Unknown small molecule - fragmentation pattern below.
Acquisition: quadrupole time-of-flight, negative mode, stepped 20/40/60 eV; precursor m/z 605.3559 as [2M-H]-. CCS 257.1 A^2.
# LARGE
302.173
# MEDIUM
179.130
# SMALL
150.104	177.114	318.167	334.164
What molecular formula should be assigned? C14H21N7O. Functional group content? amide, piperidine. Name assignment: 1-(1-ethyl-1H-1,2,3-triazole-5-carbonyl)-4-(5-ethyl-1H-1,2,4-triazol-3-yl)piperidine. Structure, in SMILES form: c1(CC)nc(C2CCN(C(=O)c3cnnn3CC)CC2)n[nH]1.
